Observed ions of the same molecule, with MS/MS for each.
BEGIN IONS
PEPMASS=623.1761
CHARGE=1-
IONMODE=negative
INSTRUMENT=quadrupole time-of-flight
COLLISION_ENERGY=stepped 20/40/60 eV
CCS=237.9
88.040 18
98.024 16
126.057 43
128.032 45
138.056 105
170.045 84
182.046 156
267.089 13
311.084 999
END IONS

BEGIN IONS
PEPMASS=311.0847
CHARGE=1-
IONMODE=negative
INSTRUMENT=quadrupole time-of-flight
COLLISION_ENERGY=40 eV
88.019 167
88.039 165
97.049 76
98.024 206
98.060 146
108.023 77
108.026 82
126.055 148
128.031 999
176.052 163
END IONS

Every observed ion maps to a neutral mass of 312.0917 from 623.1761 as [2M-H]-, 312.0920 from 311.0847 as [M-H]-.
- Predicted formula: C14H14F2N2O4
- Major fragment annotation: from the [M-H]- precursor, 176.052 C10H7FNO-; 128.031 C6H4F2N-; 98.024 C4H4NO2-; 88.039 C3H6NO2-; 88.019 C6H2N-
- Structural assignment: OC(=O)C(C)NC(=O)C1CC(=O)N(c2ccc(F)cc2F)C1
